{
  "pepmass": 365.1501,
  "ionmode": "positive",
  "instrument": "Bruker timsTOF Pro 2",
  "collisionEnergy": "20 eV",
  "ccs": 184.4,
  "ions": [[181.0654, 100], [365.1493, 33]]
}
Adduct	[M+H]+
Candidate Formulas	C21H20N2O4 (+1.4 ppm), C11H21FN8O3S (-3.6 ppm), C15H22F2N2O6 (-4.9 ppm), C15H28ClF3O2S (-6.2 ppm), C9H17F5N8O2 (+9.2 ppm); 99 CHNOPSFCl formulas within 10 ppm
Formula	C21H20N2O4
Smiles	O=C(C1c2ccccc2Oc2ccccc21)N1CC2(CC(O)CNC2=O)C1
